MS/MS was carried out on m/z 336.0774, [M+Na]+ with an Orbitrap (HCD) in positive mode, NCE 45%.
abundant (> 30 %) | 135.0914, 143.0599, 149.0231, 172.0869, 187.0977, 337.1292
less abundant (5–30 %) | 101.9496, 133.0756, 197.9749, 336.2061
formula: C16H15N3O2S
smiles: CCN(C(=O)c1cnc2scc(C)n2c1=O)c1ccccc1
